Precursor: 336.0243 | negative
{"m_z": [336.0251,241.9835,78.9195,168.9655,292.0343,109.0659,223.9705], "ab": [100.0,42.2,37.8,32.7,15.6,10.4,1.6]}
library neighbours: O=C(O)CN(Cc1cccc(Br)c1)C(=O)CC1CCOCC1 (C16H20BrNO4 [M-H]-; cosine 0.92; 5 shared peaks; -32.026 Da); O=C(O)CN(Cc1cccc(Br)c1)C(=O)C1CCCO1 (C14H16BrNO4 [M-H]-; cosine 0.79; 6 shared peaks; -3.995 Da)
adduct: [M-H]-
formula: C15H16BrNO3
fragments: 292.0343 C14H15BrNO-; 241.9835 C9H9BrNO2-; 168.9655 C7H6Br-; 109.0659 C7H9O-; 78.9195 Br-
neutral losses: CO2 (carbon dioxide) to 292.0343
smiles: O=C(O)CN(Cc1cccc(Br)c1)C(=O)C1CC=CC1
instrument: Bruker timsTOF Pro 2
collision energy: 20 eV
ccs: 175.0
